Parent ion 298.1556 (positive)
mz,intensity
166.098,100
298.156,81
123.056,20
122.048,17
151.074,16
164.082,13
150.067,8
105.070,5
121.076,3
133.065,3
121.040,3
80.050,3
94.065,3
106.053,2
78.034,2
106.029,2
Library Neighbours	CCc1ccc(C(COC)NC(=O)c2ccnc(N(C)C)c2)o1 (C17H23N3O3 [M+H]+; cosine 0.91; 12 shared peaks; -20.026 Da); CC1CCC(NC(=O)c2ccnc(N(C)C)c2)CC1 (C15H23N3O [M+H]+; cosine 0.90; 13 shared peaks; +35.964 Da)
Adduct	[M+H]+
Candidate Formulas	C11H25Cl2N5 (-1.3 ppm), C17H19N3O2 (+2.0 ppm), C16H24ClNO2 (-4.1 ppm), C12H19F4N3O (+6.4 ppm); 22 CHNOPSFCl formulas within 10 ppm
Formula	C17H19N3O2
Precursor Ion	C17H20N3O2+
Fragments	166.098 C8H12N3O+, 164.082 C8H10N3O+, 150.067 C7H8N3O+, 133.065 C9H9O+, 123.056 C6H7N2O+, 122.048 C6H6N2O+, 121.076 C7H9N2+, 105.070 C8H9+
Smiles	CN(C)c1cc(C(=O)NC2CCOc3ccccc32)ccn1
Instrument	Bruker timsTOF Pro 2
Collision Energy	20/40/60 eV combined
Ccs	179.5
